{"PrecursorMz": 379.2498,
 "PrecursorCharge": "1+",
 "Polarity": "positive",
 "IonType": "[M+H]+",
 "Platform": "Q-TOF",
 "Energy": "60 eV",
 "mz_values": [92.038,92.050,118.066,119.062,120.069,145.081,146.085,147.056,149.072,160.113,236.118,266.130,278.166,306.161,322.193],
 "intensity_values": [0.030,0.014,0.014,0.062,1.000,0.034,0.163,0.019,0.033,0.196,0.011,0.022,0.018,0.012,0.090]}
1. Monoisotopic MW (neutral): 378.2420
2. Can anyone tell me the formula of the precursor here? C23H31N4O+
3. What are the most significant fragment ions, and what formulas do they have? 160.113 C11H14N+, 146.085 C9H10N2+, 120.069 C7H8N2+
4. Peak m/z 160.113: C11H14N+
5. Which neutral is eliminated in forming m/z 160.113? C12H17N3O
6. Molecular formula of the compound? C23H30N4O
7. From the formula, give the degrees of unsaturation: 11
8. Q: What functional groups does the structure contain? amide, tertiary amine, aniline nitrogen, benzene ring, pyridine, piperazine
9. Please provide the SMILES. CN1CCN(c2cc(C(=O)N3CCc4cc(C(C)(C)C)ccc43)ccn2)CC1
10. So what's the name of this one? 5-tert-butyl-1-[2-(4-methylpiperazin-1-yl)pyridine-4-carbonyl]-2,3-dihydro-1H-indole
